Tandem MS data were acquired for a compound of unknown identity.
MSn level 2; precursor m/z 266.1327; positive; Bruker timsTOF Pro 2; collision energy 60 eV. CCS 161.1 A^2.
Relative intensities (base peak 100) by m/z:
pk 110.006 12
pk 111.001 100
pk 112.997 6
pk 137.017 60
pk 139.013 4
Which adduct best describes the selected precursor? [M+H]+
Assigned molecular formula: C13H19N3OS
Report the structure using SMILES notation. OCCCCN(Cc1cn2ccsc2n1)C1CC1
